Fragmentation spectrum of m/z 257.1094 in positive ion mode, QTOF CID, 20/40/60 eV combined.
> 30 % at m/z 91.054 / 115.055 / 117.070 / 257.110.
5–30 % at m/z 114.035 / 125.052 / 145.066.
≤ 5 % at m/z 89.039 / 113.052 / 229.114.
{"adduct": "[M+H]+", "fragments": "145.066 C10H9O+; 125.052 C6H6FN2+; 115.055 C9H7+; 91.054 C7H7+", "formula": "C15H13FN2O", "smiles": "O=C(Nc1ccncc1F)C1(c2ccccc2)CC1"}
